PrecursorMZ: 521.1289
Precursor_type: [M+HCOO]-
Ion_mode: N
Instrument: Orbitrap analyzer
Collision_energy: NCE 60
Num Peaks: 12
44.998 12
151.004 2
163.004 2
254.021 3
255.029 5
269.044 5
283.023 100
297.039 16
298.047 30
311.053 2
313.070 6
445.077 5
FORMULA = C23H24O11
NAME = Cirsimarin
SMILES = c1(-c2ccc(OC3OC(CO)C(O)C(O)C3O)cc2)cc(=O)c2c(O)c(OC)c(OC)cc2o1
